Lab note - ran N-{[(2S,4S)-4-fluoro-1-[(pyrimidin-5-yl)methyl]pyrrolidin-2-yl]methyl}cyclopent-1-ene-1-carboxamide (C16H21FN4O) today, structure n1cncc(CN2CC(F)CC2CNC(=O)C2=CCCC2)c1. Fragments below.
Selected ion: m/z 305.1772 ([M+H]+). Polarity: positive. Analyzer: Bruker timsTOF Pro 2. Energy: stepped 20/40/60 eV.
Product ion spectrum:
65.0390, 4 | 67.0544, 11 | 80.0496, 18 | 93.0449, 15 | 95.0493, 87 | 112.0761, 3 | 174.1034, 3 | 191.1185, 6 | 193.1141, 2 | 194.1095, 29 | 211.1248, 30 | 305.1778, 100
